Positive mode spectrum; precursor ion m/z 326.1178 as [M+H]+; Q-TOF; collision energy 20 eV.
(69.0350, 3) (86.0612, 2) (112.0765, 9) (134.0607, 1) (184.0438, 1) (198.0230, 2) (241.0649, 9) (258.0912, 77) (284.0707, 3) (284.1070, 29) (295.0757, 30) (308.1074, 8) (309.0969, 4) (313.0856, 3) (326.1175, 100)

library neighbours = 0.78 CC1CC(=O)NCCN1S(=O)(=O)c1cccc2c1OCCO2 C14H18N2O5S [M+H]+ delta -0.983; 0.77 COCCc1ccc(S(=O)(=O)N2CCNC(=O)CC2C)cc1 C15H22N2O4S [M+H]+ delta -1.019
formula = C14H19N3O4S
fragments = 295.0757 C13H15N2O4S+, 284.1070 C12H18N3O3S+, 258.0912 C10H16N3O3S+, 241.0649 C10H13N2O3S+, 112.0765 C6H10NO+
neutral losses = CH5N (methylamine) to 295.0757
groups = amide, lactam, sulfonamide, benzene ring
smiles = CNC(=O)c1ccc(S(=O)(=O)N2CCNC(=O)CC2C)cc1
name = N-methyl-4-[(7-methyl-5-oxo-1,4-diazepan-1-yl)sulfonyl]benzamide
